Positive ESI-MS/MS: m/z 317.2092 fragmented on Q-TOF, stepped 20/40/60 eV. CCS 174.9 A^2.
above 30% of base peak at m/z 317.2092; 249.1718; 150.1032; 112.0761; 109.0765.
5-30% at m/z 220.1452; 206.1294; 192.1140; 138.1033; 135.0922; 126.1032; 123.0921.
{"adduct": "[M+H]+", "formula": "C16H24N6O", "groups": "amide, secondary amine, pyrrolidine, pyrazole", "smiles": "O=C(C1CNCC1c1cnn(C)c1C)N(C)CCn1cccn1"}
